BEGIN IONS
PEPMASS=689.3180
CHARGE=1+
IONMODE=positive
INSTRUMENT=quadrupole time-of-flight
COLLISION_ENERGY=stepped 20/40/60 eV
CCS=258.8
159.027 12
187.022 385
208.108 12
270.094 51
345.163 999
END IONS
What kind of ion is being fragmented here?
[2M+H]+
What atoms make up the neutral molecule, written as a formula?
C19H24N2O2S
Precursor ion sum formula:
C38H49N4O4S2+
MS2 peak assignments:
345.163 C19H25N2O2S+, 187.022 C11H7OS+
Write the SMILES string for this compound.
CN(CCO)C1CCN(C(=O)c2cscc2-c2ccccc2)CC1
